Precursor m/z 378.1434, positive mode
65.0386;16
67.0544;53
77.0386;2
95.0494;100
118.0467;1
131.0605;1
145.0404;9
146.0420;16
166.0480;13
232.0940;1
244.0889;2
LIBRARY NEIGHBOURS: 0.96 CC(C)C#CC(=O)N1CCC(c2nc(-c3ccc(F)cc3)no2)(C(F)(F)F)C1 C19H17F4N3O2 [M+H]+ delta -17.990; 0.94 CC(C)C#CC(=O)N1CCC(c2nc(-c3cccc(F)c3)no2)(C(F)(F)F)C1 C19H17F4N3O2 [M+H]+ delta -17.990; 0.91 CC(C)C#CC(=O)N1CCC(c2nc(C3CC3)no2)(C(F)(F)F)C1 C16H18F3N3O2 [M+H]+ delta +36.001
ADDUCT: [M+H]+
FORMULA: C19H18F3N3O2
FRAGMENTS: 166.0480 C6H7F3NO+; 95.0494 C6H7O+; 67.0544 C5H7+; 65.0386 C5H5+
SMILES: CC(C)C#CC(=O)N1CCC(c2nc(-c3ccccc3)no2)(C(F)(F)F)C1
INSTRUMENT: Bruker timsTOF Pro 2
COLLISION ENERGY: 40 eV
CCS: 191.0
